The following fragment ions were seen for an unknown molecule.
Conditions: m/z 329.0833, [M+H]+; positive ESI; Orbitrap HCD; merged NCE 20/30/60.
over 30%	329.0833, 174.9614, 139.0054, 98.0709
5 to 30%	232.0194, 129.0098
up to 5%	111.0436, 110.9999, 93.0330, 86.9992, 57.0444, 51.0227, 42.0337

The [M+H]+ assignment implies a neutral mass of 329.0833 - 1.0073 = 328.0760 Da.
46 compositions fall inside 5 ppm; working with C13H17ClN4O2S (-0.2 ppm; RDBE 7).
Annotated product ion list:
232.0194 C9H11ClNO2S+, loss of C4H7N3
174.9614 C6H4ClO2S+, loss of C7H14N4
98.0709 C4H8N3+, loss of C9H10ClNO2S
Which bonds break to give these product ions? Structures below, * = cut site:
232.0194 *C(C)CNS(=O)(=O)c1ccc(Cl)cc1
174.9614 *S(=O)(=O)c1ccc(Cl)cc1
98.0709 *n1nc(C)nc1C
Final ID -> Cc1nc(C)n(C(C)CNS(=O)(=O)c2ccc(Cl)cc2)n1 | C13H17ClN4O2S
